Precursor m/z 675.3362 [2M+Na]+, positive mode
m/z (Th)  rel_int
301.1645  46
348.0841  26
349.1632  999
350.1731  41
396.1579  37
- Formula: C18H22N4O2
- Parent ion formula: C36H44N8NaO4+
- Main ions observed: 349.1632 C18H22N4NaO2+
- Functional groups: amide, benzene ring, pyrimidine
- Which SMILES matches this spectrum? c1(N(C)C)nccc(CN(C)C(=O)C2CCc3ccccc3O2)n1
- Which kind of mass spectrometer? Bruker timsTOF Pro 2
- CE: 20 eV
- Collision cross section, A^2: 253.8
